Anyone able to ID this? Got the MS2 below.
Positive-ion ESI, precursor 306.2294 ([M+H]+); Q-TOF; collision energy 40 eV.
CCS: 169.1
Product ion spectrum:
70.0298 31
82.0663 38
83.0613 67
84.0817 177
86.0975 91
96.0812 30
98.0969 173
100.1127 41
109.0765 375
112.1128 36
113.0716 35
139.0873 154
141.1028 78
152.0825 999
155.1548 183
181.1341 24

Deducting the [M+H]+ adduct from the precursor gives 306.2294 - 1.0073 = 305.2221 Da.
How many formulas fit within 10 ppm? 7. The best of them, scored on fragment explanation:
C16H27N5O +1.8 ppm, 100%
C13H28FN5O2 -1.9 ppm, 39%
C14H32N3O2P -3.6 ppm, 39%
C13H31N5OS -9.2 ppm, 39%
Highest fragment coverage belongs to C16H27N5O, which deviates by +1.8 ppm and has RDBE 6.
Proposed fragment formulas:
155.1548 C9H19N2+, loss of C7H9N3O
152.0825 C7H10N3O+, loss of C9H18N2
109.0765 C6H9N2+, loss of C10H19N3O
98.0969 C6H12N+, loss of C10H16N4O
84.0817 C5H10N+, loss of C11H18N4O
Matched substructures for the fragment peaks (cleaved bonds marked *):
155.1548 *N1CCN(C2CC2)CC(C)C1
152.0825 *C(=O)NCCn1cc(C)cn1
109.0765 *CCn1cc(C)cn1
Identified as Cc1cnn(CCNC(=O)N2CCN(C3CC3)CC(C)C2)c1 (molecular formula C16H27N5O).
